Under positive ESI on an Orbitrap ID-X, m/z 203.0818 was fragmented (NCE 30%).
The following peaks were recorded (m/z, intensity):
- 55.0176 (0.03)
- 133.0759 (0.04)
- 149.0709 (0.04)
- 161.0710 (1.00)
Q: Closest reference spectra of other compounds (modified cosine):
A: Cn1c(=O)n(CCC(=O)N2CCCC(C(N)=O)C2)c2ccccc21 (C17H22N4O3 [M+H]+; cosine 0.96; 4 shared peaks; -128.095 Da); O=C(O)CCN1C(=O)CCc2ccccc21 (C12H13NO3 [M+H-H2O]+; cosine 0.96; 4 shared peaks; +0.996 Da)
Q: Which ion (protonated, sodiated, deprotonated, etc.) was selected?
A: [M+H-H2O]+
Q: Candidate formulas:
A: C11H12N2O3 (+1.3 ppm), C9H14F2N2S (+2.3 ppm), C8H13FN2O4 (-3.8 ppm)
Q: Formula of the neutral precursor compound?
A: C11H12N2O3
Q: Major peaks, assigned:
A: 161.0710 C9H9N2O+; 149.0709 C8H9N2O+; 133.0759 C8H9N2+; 55.0176 C3H3O+
Q: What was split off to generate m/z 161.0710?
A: C2H2O
Q: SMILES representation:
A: Cn1c(=O)n(CCC(=O)O)c2ccccc21
